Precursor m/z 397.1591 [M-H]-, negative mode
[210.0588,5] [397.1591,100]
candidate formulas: C22H26N2O3S (-0.1 ppm), C21H28ClFO4 (+0.9 ppm), C16H27N6O2PS (+2.5 ppm); 60 CHNOPSFCl formulas within 5 ppm
formula: C22H26N2O3S
smiles: Cc1ccc(N2CC(CNS(=O)(=O)c3ccc4c(c3)CCCC4)CC2=O)cc1
instrument: Orbitrap ID-X
collision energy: 20% (normalized)
